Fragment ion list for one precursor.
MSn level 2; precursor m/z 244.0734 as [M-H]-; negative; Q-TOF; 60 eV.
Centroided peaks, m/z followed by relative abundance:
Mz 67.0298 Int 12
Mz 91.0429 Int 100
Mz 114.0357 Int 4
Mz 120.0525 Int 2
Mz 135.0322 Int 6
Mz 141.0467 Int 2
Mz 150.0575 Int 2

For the [M-H]- case the neutral comes to 244.0734 + 1.0073 = 245.0807 Da.
Mass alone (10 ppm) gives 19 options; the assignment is C12H11N3O3, error +2.6 ppm, RDBE 9.
Breaking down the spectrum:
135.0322 C7H5NO2-, loss of C5H5N2O
91.0429 C6H5N-, loss of C6H5N2O3
67.0298 C3H3N2-, loss of C9H7NO3
Answer: methyl 3-(1H-pyrazole-3-amido)benzoate; C12H11N3O3; COC(=O)c1cccc(NC(=O)c2cc[nH]n2)c1
